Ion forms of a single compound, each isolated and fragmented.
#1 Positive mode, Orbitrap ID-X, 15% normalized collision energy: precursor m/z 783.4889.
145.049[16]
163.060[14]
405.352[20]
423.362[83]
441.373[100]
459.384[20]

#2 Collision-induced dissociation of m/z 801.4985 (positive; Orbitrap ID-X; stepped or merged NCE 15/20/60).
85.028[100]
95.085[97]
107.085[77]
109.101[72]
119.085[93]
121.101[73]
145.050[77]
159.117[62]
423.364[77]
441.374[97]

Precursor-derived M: 800.4922 from 783.4889 as [M+H-H2O]+; 800.4912 from 801.4985 as [M+H]+.
{"formula": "C42H72O14", "fragments": "from the [M+H]+ precursor, 441.374 C30H49O2+, 145.050 C6H9O4+, 119.085 C9H11+, 95.085 C7H11+, 85.028 C4H5O2+", "class": "Lipids and lipid-like molecules > Steroids and steroid derivatives > Steroidal glycosides", "smiles": "CC(CCC(O)C(C)(C)O)C1CCC2(C)C3CC=C4C(CCC(OC5OC(COC6OC(CO)C(O)C(O)C6O)C(O)C(O)C5O)C4(C)C)C3(C)C(O)CC12C", "name": "Mogroside II-A2"}
